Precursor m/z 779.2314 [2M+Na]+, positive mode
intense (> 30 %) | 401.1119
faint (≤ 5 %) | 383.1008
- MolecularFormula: C21H18N2O5
- For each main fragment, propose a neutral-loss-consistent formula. 401.1119 C21H18N2NaO5+; 383.1008 C21H16N2NaO4+
- Instrument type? Bruker timsTOF Pro 2
- CE: 60 eV
- CCS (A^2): 244.8
